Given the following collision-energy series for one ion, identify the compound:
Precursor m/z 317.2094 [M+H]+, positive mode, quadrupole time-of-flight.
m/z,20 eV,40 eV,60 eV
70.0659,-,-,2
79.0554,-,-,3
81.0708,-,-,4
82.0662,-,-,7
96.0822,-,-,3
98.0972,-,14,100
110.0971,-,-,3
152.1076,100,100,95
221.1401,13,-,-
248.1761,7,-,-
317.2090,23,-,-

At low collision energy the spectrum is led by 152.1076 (C9H14NO+); at high energy, 98.0972 (C6H12N+) takes over.
Propose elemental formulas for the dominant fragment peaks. 221.1401 C11H17N4O+; 152.1076 C9H14NO+; 98.0972 C6H12N+. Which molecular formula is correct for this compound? C16H24N6O. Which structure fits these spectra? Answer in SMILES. Cc1cc(C)n(CC2CCCCN2C(=O)CCn2ccnn2)n1. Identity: 1-{2-[(3,5-dimethyl-1H-pyrazol-1-yl)methyl]piperidin-1-yl}-3-(1H-1,2,3-triazol-1-yl)propan-1-one.
